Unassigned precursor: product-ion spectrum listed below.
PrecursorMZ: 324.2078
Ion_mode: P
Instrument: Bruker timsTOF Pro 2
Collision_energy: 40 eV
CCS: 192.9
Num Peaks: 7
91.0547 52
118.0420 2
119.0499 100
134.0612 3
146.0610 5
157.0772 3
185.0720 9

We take [M+H]+, so the intact neutral weighs 324.2078 - 1.0073 = 323.2005 Da.
16 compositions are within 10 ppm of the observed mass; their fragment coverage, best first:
C20H25N3O +2.4 ppm, 100%
C17H26FN3O2 -1.2 ppm, 93%
C18H30NO2P -2.8 ppm, 93%
C17H29N3OS -8.1 ppm, 93%
C19H30ClNO -3.3 ppm, 91%
The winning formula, C20H25N3O, shows a +2.4 ppm deviation and RDBE 10.
With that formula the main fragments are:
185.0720 C11H9N2O+, loss of C9H17N
146.0610 C9H8NO+, loss of C11H18N2
119.0499 C8H7O+, loss of C12H19N3
91.0547 C7H7+, loss of C13H19N3O; benzyl/tropylium
In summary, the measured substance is C1CCC12CN(C(=O)c1cccc(Cn3ccnc3)c1)C2C(C)C, of composition C20H25N3O.
